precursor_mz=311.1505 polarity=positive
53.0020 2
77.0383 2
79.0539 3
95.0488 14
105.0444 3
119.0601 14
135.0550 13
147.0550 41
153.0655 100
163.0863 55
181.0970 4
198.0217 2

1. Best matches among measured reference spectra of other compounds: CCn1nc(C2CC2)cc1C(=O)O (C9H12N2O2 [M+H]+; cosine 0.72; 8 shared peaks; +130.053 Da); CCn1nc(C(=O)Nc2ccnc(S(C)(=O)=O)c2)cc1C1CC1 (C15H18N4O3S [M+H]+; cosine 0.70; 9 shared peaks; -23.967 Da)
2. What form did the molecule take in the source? [M+H]+
3. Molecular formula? C17H18N4O2
4. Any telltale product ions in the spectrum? 77.0383 = phenyl
5. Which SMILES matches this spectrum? c12ccccc1NC(=O)CN2C(=O)c1cc(C2CC2)nn1CC
6. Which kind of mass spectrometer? Orbitrap ID-X
7. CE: NCE 45
